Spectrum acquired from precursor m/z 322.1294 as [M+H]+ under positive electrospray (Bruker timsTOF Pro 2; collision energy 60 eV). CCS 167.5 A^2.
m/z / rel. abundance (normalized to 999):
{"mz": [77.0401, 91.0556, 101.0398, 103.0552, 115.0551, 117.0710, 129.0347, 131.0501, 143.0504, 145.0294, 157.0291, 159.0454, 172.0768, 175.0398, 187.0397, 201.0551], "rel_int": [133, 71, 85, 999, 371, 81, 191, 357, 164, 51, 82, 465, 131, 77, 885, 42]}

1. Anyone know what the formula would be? C16H19NO6
2. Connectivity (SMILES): COCCN1C(=O)CCC(C(=O)O)C1c1cccc2c1OCO2
3. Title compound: 2-(1,3-dioxaindan-4-yl)-1-(2-methoxyethyl)-6-oxopiperidine-3-carboxylic acid
